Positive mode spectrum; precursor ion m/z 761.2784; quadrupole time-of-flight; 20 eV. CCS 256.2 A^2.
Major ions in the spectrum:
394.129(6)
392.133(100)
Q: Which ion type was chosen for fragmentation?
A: [2M+Na]+
Q: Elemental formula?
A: C18H27NO3S2
Q: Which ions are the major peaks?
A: 392.133 C18H27NNaO3S2+
